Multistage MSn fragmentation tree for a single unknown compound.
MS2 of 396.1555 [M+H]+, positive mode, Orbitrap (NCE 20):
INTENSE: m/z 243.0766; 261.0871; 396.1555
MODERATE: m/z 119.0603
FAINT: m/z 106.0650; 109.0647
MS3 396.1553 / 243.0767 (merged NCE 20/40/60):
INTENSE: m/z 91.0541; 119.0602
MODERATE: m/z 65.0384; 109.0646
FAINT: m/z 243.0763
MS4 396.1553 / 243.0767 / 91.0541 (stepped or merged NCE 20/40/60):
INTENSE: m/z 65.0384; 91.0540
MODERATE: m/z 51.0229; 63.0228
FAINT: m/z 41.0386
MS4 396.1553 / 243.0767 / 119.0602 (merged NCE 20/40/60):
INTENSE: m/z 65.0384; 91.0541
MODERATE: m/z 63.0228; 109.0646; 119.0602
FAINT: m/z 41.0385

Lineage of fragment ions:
C21H22N3O5+, minus C8H11NO2 gives C13H11N2O3+, minus C6H4N2O3 gives C7H7+
{"formula": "C21H21N3O5", "smiles": "COc1cc(NC(=O)c2nn(-c3ccc(C)cc3)c(=O)cc2OC)cc(OC)c1"}
